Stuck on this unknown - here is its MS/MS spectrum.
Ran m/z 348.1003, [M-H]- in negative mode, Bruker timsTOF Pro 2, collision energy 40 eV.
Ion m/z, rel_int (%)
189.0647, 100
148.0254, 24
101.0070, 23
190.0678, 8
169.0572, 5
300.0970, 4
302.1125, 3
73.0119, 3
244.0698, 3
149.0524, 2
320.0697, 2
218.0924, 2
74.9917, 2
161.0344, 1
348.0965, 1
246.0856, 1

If [M-H]- is correct, the neutral compound is 348.1003 + 1.0073 = 349.1076 Da.
Taking C14H18F3N3O2S from the 89 candidates at 10 ppm (+1.1 ppm error, RDBE 6).
Reading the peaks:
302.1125 C13H15F3N3O2-, loss of CH2S
300.0970 C13H13F3N3O2-, loss of CH4S
189.0647 C8H8F3N2-, loss of C6H9NO2S
169.0572 C8H7F2N2-, loss of C6H10FNO2S
101.0070 C4H5OS-, loss of C10H12F3N3O
73.0119 C3H5S-, loss of C11H12F3N3O2
Substructure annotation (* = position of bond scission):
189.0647 *C1CCc2nc(C(F)(F)F)cn2C1
101.0070 *C1(O)CCSC1
73.0119 *CCSC*
Solution: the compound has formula C14H18F3N3O2S and SMILES O=C(NCC1CCc2nc(C(F)(F)F)cn2C1)C1(O)CCSC1.
